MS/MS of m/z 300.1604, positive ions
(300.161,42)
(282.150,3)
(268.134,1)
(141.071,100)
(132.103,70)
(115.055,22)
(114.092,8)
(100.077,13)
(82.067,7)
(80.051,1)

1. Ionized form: [M+H]+
2. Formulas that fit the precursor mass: C9H23FN5O3P (+2.9 ppm), C18H21NO3 (+3.3 ppm), C13H21F4NO2 (+7.6 ppm); 24 CHNOPSFCl formulas within 10 ppm
3. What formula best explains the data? C18H21NO3
4. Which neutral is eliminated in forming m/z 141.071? C7H13NO3
5. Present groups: amide, alcohol, methoxy, benzene ring, pyrrolidine
6. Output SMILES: COC1CC(CO)N(C(=O)Cc2cccc3ccccc23)C1
7. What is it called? 1-[(2S,4R)-2-(hydroxymethyl)-4-methoxypyrrolidin-1-yl]-2-(naphthalen-1-yl)ethan-1-one
8. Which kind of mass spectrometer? Bruker timsTOF Pro 2
9. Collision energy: stepped 20/40/60 eV
10. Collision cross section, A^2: 168.9
